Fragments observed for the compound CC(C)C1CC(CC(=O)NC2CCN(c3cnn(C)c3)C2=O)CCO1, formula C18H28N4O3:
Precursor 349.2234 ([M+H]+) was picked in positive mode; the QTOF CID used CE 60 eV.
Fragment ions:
m/z 164.0827 = 37 "C8H10N3O+"; 136.0510 = 18 "C6H6N3O+"; 122.0719 = 13 "C6H8N3+"; 110.0719 = 100 "C5H8N3+"; 108.0563 = 36 "C5H6N3+"; 95.0609 = 20 "C5H7N2+"; 81.0701 = 16 "C6H9+"; 79.0545 = 12 "C6H7+".
Ion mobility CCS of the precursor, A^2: 193.0
